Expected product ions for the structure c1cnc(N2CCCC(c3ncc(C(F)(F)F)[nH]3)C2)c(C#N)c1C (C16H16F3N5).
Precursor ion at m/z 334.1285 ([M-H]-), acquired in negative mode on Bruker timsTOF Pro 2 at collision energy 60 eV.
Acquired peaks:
ABUNDANT (above 30% of base peak): 132.0568 [C7H6N3-], 148.0256 [C5H3F3N2-]. LESS ABUNDANT (5-30%): 88.0004, 161.0332 [C6H4F3N2-], 187.0487 [C8H6F3N2-]. LOW ABUNDANCE (below 5%): 91.0303 [C5H3N2-], 129.0464 [C8H5N2-], 141.0453 [C9H5N2-], 146.0720 [C8H8N3-], 174.0413 [C7H5F3N2-], 189.0644 [C8H8F3N2-], 289.0692 [C14H8F3N4-], 317.1029 [C16H12F3N4-].
CCS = 171.7
